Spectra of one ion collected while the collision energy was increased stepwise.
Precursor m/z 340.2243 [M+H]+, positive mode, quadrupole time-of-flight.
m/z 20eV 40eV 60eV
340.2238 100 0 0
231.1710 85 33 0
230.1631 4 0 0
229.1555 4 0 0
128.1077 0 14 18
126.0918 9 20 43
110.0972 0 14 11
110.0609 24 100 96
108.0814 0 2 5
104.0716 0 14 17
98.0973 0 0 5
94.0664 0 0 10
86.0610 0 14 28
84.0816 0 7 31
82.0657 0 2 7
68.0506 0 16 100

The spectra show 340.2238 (C17H30N3O4+) as the strongest signal at low energy, with 68.0506 (C4H6N+) taking its place at high energy.
Top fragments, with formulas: 231.1710 C11H23N2O3+; 128.1077 C7H14NO+; 126.0918 C7H12NO+; 110.0972 C7H12N+; 110.0609 C6H8NO+; 104.0716 C4H10NO2+; 86.0610 C4H8NO+; 84.0816 C5H10N+
What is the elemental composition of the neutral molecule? C17H29N3O4
Q: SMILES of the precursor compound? c1(C)noc(C)c1CN1CC(COCC(=O)N(C)C)OC(C)(C)C1
